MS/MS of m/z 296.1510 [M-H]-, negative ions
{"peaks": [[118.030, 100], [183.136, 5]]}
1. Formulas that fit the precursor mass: C16H19N5O (-2.3 ppm), C8H20FN7O4 (+7.4 ppm), C12H27NO5S (-9.1 ppm); 18 CHNOPSFCl formulas within 10 ppm
2. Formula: C16H19N5O
3. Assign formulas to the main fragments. 118.030 C7H4NO-
4. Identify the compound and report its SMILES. N#Cc1ccccc1OCCN1CCCCC1c1nc[nH]n1
5. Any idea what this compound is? 2-{2-[2-(1H-1,2,4-triazol-3-yl)piperidin-1-yl]ethoxy}benzonitrile
6. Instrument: Bruker timsTOF Pro 2
7. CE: 20 eV
8. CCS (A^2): 180.9
